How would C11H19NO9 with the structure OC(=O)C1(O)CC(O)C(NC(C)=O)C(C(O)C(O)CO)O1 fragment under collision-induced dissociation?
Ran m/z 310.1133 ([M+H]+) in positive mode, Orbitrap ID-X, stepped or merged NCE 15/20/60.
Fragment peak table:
- 84.0440 , 0.117 = C4H6NO+
- 121.0281 , 0.345
- 167.0340 , 0.338 = C8H7O4+
- 179.0340 , 0.120
- 197.0446 , 0.220 = C9H9O5+
- 256.0818 , 0.122 = C11H14NO6+
- 274.0924 , 1.000 = C11H16NO7+
- 292.1031 , 0.253 = C11H18NO8+
